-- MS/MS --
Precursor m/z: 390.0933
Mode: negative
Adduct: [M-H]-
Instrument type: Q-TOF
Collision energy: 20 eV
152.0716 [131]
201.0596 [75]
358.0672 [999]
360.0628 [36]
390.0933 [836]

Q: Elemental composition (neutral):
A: C20H22ClNO3S
Q: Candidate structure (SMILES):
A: COC(=O)C1CCCC(C(=O)NC(c2ccc(Cl)cc2)c2cccs2)C1
